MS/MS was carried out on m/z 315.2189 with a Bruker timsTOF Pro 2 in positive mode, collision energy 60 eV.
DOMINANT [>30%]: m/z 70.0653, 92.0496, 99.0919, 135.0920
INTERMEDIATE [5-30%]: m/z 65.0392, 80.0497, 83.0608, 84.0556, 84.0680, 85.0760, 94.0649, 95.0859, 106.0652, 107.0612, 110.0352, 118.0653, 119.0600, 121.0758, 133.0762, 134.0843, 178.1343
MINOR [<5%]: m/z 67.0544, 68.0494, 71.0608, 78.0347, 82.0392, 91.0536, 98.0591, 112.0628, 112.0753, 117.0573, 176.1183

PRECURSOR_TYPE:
[M+H]+
Which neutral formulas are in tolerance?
C10H28ClFN8 (+2.1 ppm), C17H31ClN2O (-2.8 ppm), C18H26N4O (+3.1 ppm); 13 CHNOPSFCl formulas within 10 ppm
Anyone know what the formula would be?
C18H26N4O
Compound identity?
N-[2-(cyclopent-1-en-1-yl)ethyl]-4-[(pyridin-2-yl)methyl]piperazine-1-carboxamide
Best-matching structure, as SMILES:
C1CC=C(CCNC(=O)N2CCN(Cc3ccccn3)CC2)C1
